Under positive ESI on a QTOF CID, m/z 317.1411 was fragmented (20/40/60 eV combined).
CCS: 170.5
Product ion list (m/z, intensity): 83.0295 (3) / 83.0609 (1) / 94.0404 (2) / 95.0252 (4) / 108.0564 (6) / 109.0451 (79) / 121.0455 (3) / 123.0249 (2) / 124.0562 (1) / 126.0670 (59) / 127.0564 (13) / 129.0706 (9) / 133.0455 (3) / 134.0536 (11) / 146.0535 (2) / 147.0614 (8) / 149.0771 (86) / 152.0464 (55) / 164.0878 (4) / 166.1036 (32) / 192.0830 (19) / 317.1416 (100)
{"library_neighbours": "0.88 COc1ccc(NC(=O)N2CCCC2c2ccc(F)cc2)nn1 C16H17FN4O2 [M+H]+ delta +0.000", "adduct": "[M+H]+", "candidate_formulas": "C16H17FN4O2 (+0.9 ppm), C10H23Cl2FN6 (-2.2 ppm), C11H20N6O3S (+6.5 ppm), C16H22F2O2S (+9.4 ppm); 47 CHNOPSFCl formulas within 10 ppm", "formula": "C16H17FN4O2", "fragments": "152.0464 C6H6N3O2+; 149.0771 C10H10F+; 109.0451 C7H6F+", "smiles": "COc1nccc(NC(=O)N2CCCC2c2ccc(F)cc2)n1"}
